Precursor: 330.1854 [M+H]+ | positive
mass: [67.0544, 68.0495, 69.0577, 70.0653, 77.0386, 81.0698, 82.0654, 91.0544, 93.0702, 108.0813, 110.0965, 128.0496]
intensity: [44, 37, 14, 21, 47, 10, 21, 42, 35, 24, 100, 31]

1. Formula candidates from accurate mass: C15H27N3O3S (+2.5 ppm), C13H29F2N3S2 (+3.1 ppm), C11H26F2N5O2P (-3.3 ppm), C20H27NOS (-9.8 ppm); 33 CHNOPSFCl formulas within 10 ppm
2. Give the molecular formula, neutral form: C15H27N3O3S
3. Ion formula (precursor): C15H28N3O3S+
4. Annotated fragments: 110.0965 C7H12N+; 108.0813 C7H10N+; 93.0702 C7H9+; 91.0544 C7H7+; 82.0654 C5H8N+; 77.0386 C6H5+; 68.0495 C4H6N+; 67.0544 C5H7+
5. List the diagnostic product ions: 70.0653 = pyrrolinium (proline/pyrrolidine immonium)
6. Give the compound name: 1-(5-cyclopropylpyrrolidine-2-carbonyl)-N-(propan-2-yl)pyrrolidine-3-sulfonamide
7. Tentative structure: C1C(S(=O)(=O)NC(C)C)CCN1C(=O)C1CCC(C2CC2)N1
8. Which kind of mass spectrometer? Bruker timsTOF Pro 2
9. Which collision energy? 60 eV
10. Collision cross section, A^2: 178.9
